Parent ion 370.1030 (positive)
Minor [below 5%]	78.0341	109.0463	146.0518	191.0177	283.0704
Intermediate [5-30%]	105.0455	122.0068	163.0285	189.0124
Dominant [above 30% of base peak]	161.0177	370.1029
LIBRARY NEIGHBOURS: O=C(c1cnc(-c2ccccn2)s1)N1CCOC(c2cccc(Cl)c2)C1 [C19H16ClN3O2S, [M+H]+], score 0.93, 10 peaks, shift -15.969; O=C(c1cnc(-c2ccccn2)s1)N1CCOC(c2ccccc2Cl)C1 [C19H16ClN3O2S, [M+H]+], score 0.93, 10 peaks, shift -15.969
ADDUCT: [M+H]+
NEUTRAL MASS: 369.0947
CANDIDATE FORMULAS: C15H19ClF3NO4 (+0.7 ppm), C19H16FN3O2S (+2.7 ppm), C16H20ClF4NS (+4.4 ppm), C13H19Cl2F2N5O (+6.1 ppm), C14H19N5O3S2 (+7.6 ppm); 126 CHNOPSFCl formulas within 10 ppm
FORMULA: C19H16FN3O2S
FRAGMENTS: 146.0518 C10H7F+; 78.0341 C5H4N+
GROUPS: amide, benzene ring, pyridine, morpholine, thiazole, aryl fluoride
SMILES: O=C(c1cnc(-c2ccccn2)s1)N1CCOC(c2ccc(F)cc2)C1
INSTRUMENT: Bruker timsTOF Pro 2
COLLISION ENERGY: stepped 20/40/60 eV
CCS: 191.1
